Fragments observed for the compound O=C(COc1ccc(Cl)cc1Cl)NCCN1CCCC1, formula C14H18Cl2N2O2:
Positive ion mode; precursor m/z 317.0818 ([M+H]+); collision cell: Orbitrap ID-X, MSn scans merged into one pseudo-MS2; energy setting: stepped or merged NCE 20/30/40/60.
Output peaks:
strong (>30%): 85.0520 [C4H7NO+] 246.0085 [C10H10Cl2NO2+] 317.0818 [C14H19Cl2N2O2+]
medium (5-30%): 72.0806 [C4H10N+] 84.0805 [C5H10N+] 174.9713 [C7H5Cl2O+] 210.0318 [C10H9ClNO2+] 57.0572 [C3H7N+] 44.0494 [C2H6N+]
weak (<5%): 98.0963 [C6H12N+] 156.1257 [C8H16N2O+] 56.0493 [C3H6N+]
